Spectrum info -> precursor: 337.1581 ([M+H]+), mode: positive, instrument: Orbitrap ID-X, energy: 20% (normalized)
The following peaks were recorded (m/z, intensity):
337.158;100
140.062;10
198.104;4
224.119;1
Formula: C15H18F2N6O
Precursor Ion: C15H19F2N6O+
Fragments: 198.104 C9H13FN3O+; 140.062 C6H7FN3+
Rdbe: 9
Smiles: CC(C)c1nc(N2CCN(c3ncncc3F)CC2)[nH]c(=O)c1F
